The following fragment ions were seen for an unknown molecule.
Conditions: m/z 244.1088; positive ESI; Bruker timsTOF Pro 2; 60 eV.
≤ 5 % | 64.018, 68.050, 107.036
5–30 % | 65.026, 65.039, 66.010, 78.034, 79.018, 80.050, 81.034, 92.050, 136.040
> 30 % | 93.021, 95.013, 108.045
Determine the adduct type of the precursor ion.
[M+H]+
Anyone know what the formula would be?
C13H13N3O2
Detected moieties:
amide, methoxy, pyridine
Give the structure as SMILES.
COc1ccc(C(=O)Nc2ncccc2C)cn1
What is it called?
6-methoxy-N-(3-methylpyridin-2-yl)pyridine-3-carboxamide
